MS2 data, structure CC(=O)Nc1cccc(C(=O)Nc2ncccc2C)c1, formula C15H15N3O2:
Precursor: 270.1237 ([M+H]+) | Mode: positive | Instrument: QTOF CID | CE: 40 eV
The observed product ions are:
65.039(115); 79.054(46); 92.050(793); 93.033(187); 102.034(29); 106.065(109); 110.060(98); 120.044(24); 134.060(999); 143.061(151); 162.056(775); 210.102(23).
CCS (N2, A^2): 160.0
